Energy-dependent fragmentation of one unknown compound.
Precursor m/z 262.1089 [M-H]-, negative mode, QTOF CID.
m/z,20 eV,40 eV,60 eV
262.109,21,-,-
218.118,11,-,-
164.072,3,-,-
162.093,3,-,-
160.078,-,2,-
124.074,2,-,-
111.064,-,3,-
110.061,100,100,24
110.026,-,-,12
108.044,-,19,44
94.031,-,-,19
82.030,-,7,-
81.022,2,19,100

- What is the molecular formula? C14H17NO4
- Identity: 5-{[(cyclohex-3-en-1-yl)formamido]methyl}-2-methylfuran-3-carboxylic acid
- Structure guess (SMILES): Cc1oc(CNC(=O)C2CC=CCC2)cc1C(=O)O
